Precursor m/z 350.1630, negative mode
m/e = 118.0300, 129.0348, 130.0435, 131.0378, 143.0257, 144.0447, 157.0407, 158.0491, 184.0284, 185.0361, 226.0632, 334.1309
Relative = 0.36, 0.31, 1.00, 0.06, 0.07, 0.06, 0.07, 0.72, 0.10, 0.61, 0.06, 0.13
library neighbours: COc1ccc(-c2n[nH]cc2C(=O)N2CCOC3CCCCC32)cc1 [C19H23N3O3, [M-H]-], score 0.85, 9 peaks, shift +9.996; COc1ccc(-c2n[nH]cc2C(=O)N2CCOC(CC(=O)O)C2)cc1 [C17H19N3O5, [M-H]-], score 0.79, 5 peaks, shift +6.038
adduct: [M-H]-
formula: C19H21N5O2
fragments: 334.1309 C18H16N5O2-; 226.0632 C12H8N3O2-; 185.0361 C10H5N2O2-; 157.0407 C9H5N2O-; 144.0447 C9H6NO-; 143.0257 C8H3N2O-
smiles: C(=O)(c1c[nH]nc1-c1ccc(OC)cc1)N1CCC(c2cnn(C)c2)C1
instrument: Bruker timsTOF Pro 2
collision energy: 60 eV
ccs: 185.4
